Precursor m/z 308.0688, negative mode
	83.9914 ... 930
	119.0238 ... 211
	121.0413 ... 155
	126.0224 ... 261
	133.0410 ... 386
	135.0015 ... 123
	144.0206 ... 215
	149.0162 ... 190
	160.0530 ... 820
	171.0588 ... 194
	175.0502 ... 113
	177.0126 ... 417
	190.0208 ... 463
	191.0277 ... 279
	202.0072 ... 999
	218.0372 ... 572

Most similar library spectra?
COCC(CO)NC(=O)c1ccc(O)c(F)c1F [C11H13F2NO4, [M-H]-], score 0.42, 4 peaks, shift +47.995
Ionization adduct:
[M-H]-
Formulas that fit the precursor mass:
C11H14F3N3O2S (+0.6 ppm), C13H18ClF2NOS (-1.6 ppm), C11H17F2N3OS2 (-6.6 ppm), C13H15N3O4S (-7.3 ppm); 57 CHNOPSFCl formulas within 10 ppm
Neutral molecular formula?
C11H14F3N3O2S
How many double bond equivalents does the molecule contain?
5
Substructures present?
amide, tertiary amine, morpholine, thiazole, trifluoromethyl
What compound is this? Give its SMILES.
O=C(NCc1nccs1)C1COCCN1CC(F)(F)F
Common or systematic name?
N-[(1,3-thiazol-2-yl)methyl]-4-(2,2,2-trifluoroethyl)morpholine-3-carboxamide
Instrument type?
Bruker timsTOF Pro 2
Which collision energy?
40 eV
Collision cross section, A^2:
162.7
